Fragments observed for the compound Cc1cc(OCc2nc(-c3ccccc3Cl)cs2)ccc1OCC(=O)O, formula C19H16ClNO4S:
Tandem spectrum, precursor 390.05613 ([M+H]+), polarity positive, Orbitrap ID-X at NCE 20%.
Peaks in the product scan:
(207.99873, 1.000) = C10H7ClNS+
(209.00665, 0.461)
(331.04349, 0.058) = C17H14ClNO2S+
(390.05740, 0.127) = C19H17ClNO4S+
